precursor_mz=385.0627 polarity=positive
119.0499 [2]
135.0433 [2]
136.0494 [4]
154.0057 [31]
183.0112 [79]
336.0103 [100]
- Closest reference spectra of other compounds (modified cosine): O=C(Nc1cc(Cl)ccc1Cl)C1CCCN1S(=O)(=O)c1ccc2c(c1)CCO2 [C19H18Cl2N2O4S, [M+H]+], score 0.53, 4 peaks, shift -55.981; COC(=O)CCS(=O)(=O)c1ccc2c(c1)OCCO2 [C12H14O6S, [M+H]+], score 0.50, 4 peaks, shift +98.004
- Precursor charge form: [M+NH4]+
- What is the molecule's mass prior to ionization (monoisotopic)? 367.0281
- Candidate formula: C16H14ClNO5S
- Major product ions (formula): 336.0103 C15H11ClNO4S+; 183.0112 C8H7O3S+; 154.0057 C7H5ClNO+
- Structural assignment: COC(=O)c1cc(NS(=O)(=O)c2ccc3c(c2)CCO3)ccc1Cl
- MS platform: Bruker timsTOF Pro 2
- Energy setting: 20 eV
- CCS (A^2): 189.9
